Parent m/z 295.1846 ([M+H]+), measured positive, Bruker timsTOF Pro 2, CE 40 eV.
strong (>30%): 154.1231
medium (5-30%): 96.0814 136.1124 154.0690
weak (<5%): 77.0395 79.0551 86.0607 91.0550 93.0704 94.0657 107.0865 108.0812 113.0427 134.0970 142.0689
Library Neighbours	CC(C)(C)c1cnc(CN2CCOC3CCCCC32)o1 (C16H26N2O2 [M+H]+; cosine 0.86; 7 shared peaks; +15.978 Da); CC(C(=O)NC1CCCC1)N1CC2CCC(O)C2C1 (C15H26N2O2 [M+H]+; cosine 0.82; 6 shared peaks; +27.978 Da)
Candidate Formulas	C16H26N2OS (+2.5 ppm), C14H28FO3P (+4.5 ppm), C18H24F2O (-7.5 ppm), C18H27ClO (+7.8 ppm), C13H30N2OS2 (-8.9 ppm); 16 CHNOPSFCl formulas within 10 ppm
Formula	C16H26N2OS
Rdbe	5
Smiles	CC(C)(C)c1csc(CN2CCC(O)CC23CCC3)n1
Name	5-[(4-tert-butyl-1,3-thiazol-2-yl)methyl]-5-azaspiro[3.5]nonan-8-ol
